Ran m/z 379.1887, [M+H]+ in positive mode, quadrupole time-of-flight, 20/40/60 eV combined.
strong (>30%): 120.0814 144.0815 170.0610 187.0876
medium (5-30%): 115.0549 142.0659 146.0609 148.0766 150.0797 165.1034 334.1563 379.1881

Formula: C20H22N6O2
Smiles: CC(NC(=O)c1cccc(N(C)C)c1)c1ccc(-n2cc(C(N)=O)nn2)cc1
Name: 1-[4-(1-{[3-(dimethylamino)phenyl]formamido}ethyl)phenyl]-1H-1,2,3-triazole-4-carboxamide
